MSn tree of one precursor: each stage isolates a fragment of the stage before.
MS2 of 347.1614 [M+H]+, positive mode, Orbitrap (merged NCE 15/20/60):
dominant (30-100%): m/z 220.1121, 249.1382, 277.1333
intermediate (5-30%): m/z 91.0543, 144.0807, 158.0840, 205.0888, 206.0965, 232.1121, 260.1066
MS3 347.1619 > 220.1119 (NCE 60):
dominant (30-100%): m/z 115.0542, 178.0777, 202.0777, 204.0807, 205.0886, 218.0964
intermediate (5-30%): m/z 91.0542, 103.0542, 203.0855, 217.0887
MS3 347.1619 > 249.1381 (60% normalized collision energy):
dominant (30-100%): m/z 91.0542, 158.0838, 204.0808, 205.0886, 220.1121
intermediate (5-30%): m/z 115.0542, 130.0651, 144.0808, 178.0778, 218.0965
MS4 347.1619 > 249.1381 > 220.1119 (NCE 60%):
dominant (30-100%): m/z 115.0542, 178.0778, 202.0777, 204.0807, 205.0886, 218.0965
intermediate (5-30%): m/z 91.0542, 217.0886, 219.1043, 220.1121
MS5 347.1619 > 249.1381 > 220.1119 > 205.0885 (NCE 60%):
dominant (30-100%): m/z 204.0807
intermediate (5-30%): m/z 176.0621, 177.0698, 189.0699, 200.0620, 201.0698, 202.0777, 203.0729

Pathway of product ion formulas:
C19H19N6O+ -(C2H2N4O)-> C17H17N2+ -(CH3N)-> C16H14N+ -(CH3)-> C15H11N+
Question: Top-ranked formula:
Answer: C19H18N6O
Question: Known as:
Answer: EiM08-18158
Question: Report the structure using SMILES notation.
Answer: O=C(NCCc1c[nH]c2ccccc12)C(c1ccccc1)n1cnnn1
